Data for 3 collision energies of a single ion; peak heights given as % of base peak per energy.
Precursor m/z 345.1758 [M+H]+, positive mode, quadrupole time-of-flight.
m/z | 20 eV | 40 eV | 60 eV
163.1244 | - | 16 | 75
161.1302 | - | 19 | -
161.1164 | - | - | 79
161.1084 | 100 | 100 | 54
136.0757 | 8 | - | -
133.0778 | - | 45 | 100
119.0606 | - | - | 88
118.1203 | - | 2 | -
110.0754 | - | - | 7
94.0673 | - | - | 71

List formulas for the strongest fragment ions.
163.1244 C10H15N2+, 161.1084 C10H13N2+, 119.0606 C7H7N2+
Formula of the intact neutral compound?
C18H24N4OS
Proposed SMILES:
C1(c2nc(C)cs2)COCCN1Cc1ccc(N2CCCC2)nc1
